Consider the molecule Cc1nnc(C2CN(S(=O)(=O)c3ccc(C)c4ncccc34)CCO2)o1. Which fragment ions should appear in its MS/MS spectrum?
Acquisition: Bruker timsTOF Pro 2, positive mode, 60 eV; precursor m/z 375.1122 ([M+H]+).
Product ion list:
111.056/23 = C5H7N2O+
115.055/256
116.052/103
141.058/220
142.066/1000 = C10H8N+
143.073/674 = C10H9N+
158.060/34
Collision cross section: 176.3
